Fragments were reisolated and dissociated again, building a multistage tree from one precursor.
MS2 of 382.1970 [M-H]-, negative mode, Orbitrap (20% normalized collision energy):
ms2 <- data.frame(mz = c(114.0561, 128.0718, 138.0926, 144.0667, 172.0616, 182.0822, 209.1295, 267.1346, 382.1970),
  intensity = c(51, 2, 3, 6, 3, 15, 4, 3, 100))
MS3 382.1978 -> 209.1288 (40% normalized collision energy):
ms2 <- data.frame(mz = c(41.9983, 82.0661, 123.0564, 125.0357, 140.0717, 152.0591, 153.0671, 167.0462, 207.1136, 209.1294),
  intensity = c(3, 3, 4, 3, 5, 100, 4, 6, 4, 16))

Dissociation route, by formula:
C18H28N3O6- -(C7H11NO4)-> C11H17N2O2-
{"formula": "C18H29N3O6", "smiles": "CCCNC(=O)C1OC1C(=O)NC(C(=O)N1CCCC1C(=O)O)C(C)CC"}
